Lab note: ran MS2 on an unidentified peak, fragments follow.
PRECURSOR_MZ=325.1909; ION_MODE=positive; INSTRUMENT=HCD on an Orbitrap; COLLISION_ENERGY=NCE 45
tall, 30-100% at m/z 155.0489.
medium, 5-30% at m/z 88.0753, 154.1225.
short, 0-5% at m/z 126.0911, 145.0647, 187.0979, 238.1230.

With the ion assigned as [M+H]+, the free molecule has mass 325.1909 - 1.0073 = 324.1836.
Filtering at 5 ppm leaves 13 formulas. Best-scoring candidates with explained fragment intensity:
C20H24N2O2 -0.5 ppm, 99%
C10H22F2N8O2 +0.8 ppm, 98%
C12H28N4O4S +1.5 ppm, 15%
C15H25ClN6 +2.2 ppm, 88%
C13H21FN8O +4.3 ppm, 17%
Highest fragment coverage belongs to C20H24N2O2, which deviates by -0.5 ppm and has RDBE 10.
Assign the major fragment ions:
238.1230 C16H16NO+, loss of morpholine (C4H9NO)
155.0489 C11H7O+, loss of C9H18N2O
154.1225 C9H16NO+, loss of C11H9NO
88.0753 C4H10NO+, loss of C16H15NO
These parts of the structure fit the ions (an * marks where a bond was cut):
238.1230 *C1(CNC(=O)c2cccc3ccccc23)CCC1
155.0489 *C(=O)c1cccc2ccccc12
154.1225 *CC1(N2CCOCC2)CCC1
88.0753 *N1CCOCC1
Taken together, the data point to O=C(NCC1(N2CCOCC2)CCC1)c1cccc2ccccc12 (C20H24N2O2).
